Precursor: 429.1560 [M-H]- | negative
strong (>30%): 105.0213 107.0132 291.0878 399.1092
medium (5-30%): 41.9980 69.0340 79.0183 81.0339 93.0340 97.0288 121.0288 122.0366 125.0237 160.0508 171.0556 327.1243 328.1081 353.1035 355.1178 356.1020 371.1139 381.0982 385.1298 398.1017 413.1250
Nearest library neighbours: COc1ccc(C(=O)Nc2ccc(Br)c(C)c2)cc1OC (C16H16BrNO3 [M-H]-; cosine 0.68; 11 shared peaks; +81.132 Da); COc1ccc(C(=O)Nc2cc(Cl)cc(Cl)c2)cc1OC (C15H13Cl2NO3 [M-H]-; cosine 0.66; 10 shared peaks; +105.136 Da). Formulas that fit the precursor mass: C16H26N6O6S (-0.4 ppm), C24H22N4O4 (-1.9 ppm), C12H25F2N8O5P (-4.8 ppm); 96 CHNOPSFCl formulas within 5 ppm. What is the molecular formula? C24H22N4O4. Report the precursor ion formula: C24H21N4O4-. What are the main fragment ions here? 399.1092 C22H15N4O4-, 291.0878 C16H11N4O2-, 160.0508 C8H6N3O-. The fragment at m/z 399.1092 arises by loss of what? C2H6. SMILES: COc1ccc(C(=O)Nc2ccc(-n3c(C)nc4ncccc4c3=O)cc2C)cc1OC. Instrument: Orbitrap ID-X. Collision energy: 60% (normalized).
